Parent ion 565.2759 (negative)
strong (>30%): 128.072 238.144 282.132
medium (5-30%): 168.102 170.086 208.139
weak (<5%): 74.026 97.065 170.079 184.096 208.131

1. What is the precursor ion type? [2M-H]-
2. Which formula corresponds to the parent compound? C14H21NO5
3. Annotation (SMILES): O=C(COCC1CC1)N1CC2COCCC2(C(=O)O)C1
4. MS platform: Bruker timsTOF Pro 2
5. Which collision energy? 60 eV
6. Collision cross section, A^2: 236.1
